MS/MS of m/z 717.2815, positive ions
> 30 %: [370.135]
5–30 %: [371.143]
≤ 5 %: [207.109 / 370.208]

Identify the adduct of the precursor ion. [2M+Na]+. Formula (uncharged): C15H20F3N3O3. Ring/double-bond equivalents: 6. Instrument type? Bruker timsTOF Pro 2. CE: 20/40/60 eV combined. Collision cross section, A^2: 258.5.
